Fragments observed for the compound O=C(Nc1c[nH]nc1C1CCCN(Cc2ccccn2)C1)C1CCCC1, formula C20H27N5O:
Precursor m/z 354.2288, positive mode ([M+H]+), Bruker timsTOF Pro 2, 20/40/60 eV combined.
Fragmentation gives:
354.2301:100[C20H28N5O+] 258.1717:12[C14H20N5+] 275.1868:10[C15H23N4O+] 161.1077:9[C10H13N2+] 179.1293:7[C9H15N4+] 150.1031:6[C8H12N3+] 121.0763:4[C7H9N2+] 92.0498:4[C6H6N+] 162.1045:3[C9H12N3+] 136.0871:3[C7H10N3+] 69.0704:3[C5H9+] 246.1602:2[C14H20N3O+] 133.0765:2[C8H9N2+]
CCS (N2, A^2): 190.1
